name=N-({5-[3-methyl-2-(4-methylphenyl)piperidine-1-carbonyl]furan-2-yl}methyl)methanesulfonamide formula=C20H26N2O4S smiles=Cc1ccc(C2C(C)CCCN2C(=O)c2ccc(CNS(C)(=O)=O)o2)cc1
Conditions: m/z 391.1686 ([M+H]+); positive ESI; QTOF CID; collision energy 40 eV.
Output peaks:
# dominant (30-100%)
105.070 [C8H9+], 122.024 [C6H4NO2+], 202.017 [C7H8NO4S+]
# intermediate (5-30%)
119.086 [C9H11+], 131.086 [C10H11+], 173.133 [C13H17+], 204.015
# minor (0-5%)
79.054 [C6H7+], 81.070 [C6H9+], 95.013 [C5H3O2+], 145.101 [C11H13+]
